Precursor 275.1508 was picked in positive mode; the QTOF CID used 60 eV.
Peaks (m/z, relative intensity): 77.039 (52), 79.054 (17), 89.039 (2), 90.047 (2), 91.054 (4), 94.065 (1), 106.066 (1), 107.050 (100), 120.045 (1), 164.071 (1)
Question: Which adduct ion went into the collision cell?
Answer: [M+H]+
Question: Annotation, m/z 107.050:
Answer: C7H7O+
Question: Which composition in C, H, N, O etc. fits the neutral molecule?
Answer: C14H18N4O2
Question: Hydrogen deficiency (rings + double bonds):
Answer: 8
Question: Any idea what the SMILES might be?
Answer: NC(=O)COc1cccc(CNCCn2cccn2)c1
Question: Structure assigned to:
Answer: 2-[3-({[2-(1H-pyrazol-1-yl)ethyl]amino}methyl)phenoxy]acetamide
